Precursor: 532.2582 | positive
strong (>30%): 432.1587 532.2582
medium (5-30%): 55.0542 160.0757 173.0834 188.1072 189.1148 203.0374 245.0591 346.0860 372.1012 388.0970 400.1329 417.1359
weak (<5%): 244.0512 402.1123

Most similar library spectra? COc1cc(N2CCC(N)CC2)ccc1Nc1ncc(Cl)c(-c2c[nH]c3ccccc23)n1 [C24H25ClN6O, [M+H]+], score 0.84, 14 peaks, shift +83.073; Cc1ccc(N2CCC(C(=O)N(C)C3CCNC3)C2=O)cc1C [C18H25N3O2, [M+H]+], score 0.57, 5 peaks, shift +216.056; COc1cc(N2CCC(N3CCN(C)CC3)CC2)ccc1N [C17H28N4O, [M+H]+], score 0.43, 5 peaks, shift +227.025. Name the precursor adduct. [M+H]+. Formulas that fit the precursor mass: C21H35ClF5N7O (-0.5 ppm), C29H34ClN7O (-0.8 ppm), C20H35FN9O5P (+5.0 ppm); 129 CHNOPSFCl formulas within 5 ppm. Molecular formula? C29H34ClN7O. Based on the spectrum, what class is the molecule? Organoheterocyclic compounds > Piperidines > Phenylpiperidines. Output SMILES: COc1cc(N2CCC(N3CCN(C)CC3)CC2)ccc1Nc1ncc(Cl)c(-c2c[nH]c3ccccc23)n1. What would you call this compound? HG-14-10-04. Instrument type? Orbitrap ID-X, MSn scans merged into one pseudo-MS2. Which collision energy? stepped or merged NCE 20/30/40/60.
